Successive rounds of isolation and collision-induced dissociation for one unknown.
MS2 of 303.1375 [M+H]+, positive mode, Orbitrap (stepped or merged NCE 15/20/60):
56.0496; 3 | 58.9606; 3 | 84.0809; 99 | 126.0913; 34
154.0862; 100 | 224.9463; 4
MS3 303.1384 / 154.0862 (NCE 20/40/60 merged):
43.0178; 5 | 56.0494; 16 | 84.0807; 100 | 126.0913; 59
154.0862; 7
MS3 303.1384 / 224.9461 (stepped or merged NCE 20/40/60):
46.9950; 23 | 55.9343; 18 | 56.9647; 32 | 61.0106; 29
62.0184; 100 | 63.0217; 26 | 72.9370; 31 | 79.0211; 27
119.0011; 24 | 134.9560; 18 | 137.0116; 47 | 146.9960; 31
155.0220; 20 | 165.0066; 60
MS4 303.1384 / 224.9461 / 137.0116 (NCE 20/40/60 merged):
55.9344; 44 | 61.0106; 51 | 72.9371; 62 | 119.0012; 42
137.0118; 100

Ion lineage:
C13H23N2O4S+, minus C5H11NO2S gives C8H12NO2+
Based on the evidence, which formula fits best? C13H22N2O4S
Structure, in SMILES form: CC(=O)N1CCCCC1C(=O)NCC1(S(C)(=O)=O)CC1
